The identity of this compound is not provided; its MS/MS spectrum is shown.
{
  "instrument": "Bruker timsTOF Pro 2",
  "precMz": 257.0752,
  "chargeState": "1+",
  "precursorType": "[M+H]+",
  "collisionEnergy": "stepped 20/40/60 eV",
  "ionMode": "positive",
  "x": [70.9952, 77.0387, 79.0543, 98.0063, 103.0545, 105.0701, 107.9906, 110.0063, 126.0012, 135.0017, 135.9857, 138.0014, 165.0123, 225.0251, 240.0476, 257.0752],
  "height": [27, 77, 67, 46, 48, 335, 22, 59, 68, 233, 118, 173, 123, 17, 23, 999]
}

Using [M+H]+, the arithmetic 257.0752 - 1.0073 gives 256.0679 Da for M.
Only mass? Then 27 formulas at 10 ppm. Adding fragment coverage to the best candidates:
C11H13FN2O2S -1.0 ppm, 97%
C6H14ClFN6S +2.4 ppm, 66%
C14H12N2OS +3.5 ppm, 98%
C7H9FN8S +9.5 ppm, 65%
C11H16N2OS2 -9.7 ppm, 97%
C14H12N2OS and C11H16N2OS2 explain the fragments about equally well. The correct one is C14H12N2OS (+3.5 ppm, RDBE 10).
Major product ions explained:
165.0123 C7H5N2OS+, loss of C7H8
135.9857 C6H2NOS+, loss of C8H11N
135.0017 C6H3N2S+, loss of C8H10O
105.0701 C8H9+, loss of C6H4N2OS
103.0545 C8H7+, loss of C6H6N2OS
79.0543 C6H7+, loss of C8H6N2OS
77.0387 C6H5+, loss of C8H8N2OS; phenyl
Suggested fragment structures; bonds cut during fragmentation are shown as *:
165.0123 *Cc1nc2ccsc2c(=O)[nH]1
105.0701 *Cc1cccc(C)c1
103.0545 *Cc1cccc(C)c1
79.0543 *c1cccc(*)c1
Output: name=2-[(3-methylphenyl)methyl]-3H,4H-thieno[3,2-d]pyrimidin-4-one; formula=C14H12N2OS; smiles=Cc1cccc(Cc2nc3ccsc3c(=O)[nH]2)c1
